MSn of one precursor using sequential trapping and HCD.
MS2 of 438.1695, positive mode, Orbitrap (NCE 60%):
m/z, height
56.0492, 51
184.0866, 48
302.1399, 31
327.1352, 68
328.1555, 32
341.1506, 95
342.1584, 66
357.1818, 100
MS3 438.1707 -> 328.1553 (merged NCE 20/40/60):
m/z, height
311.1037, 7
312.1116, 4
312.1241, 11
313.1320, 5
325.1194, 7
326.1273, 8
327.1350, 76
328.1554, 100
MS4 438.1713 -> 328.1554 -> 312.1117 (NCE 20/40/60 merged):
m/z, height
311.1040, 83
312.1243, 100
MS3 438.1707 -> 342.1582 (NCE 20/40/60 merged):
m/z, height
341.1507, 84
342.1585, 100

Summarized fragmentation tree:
C21H24N7O2S+ -(CH6NO2S)-> C20H18N6+
Adduct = [M+H]+
Formula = C21H23N7O2S
Class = Organic nitrogen compounds > Organonitrogen compounds > Amines
Name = Pazopanib
Smiles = Cc1ccc(Nc2nccc(N(C)c3ccc4c(C)n(C)nc4c3)n2)cc1S(N)(=O)=O
